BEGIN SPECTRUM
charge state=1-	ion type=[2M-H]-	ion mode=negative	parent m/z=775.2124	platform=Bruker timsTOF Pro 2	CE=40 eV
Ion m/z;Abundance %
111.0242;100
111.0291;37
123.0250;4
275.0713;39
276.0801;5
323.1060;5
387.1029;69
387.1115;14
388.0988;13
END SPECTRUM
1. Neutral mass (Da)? 388.1104
2. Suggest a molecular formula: C16H21FN2O6S
3. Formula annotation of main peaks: 387.1029 C16H20FN2O6S-; 123.0250 C7H4FO-
4. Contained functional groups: carboxylic acid, amide, sulfonamide, benzene ring, piperidine, aryl fluoride
5. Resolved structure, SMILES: CS(=O)(=O)N1CCC(N(CC(=O)O)C(=O)COc2ccccc2F)CC1
